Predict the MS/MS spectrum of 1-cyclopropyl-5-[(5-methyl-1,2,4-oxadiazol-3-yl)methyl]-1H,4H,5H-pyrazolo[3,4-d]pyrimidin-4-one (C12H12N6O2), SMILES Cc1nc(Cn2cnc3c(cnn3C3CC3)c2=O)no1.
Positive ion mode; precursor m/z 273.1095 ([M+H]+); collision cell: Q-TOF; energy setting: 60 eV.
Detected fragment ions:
mz,intensity,formula
68.0136,13,C3H2NO+
77.0387,14,
78.0340,14,
79.0283,10,C4H3N2+
94.0391,24,
95.0238,21,C4H3N2O+
105.0444,23,
109.0285,13,
110.0356,39,
119.0351,23,C5H3N4+
120.0195,100,C5H2N3O+
122.0356,14,
134.0347,11,C6H4N3O+
135.0299,24,C5H3N4O+
137.0461,44,C5H5N4O+
149.0464,29,C6H5N4O+
